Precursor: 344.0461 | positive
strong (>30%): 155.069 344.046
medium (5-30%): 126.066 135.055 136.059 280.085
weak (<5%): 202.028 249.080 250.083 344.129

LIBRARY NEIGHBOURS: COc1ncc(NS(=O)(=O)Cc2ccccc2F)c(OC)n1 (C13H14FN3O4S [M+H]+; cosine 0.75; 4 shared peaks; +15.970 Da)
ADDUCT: [M+H]+
FORMULA: C13H14ClN3O4S
FRAGMENTS: 202.028 C6H8N3O3S+, 155.069 C6H9N3O2+, 126.066 C5H8N3O+
RDBE: 8
SMILES: O=S(=O)(Cc1cccc(Cl)c1)Nc1cnc(OC)nc1OC
NAME: 1-(3-chlorophenyl)-N-(2,4-dimethoxypyrimidin-5-yl)methanesulfonamide
INSTRUMENT: Orbitrap ID-X
COLLISION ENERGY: 20% (normalized)
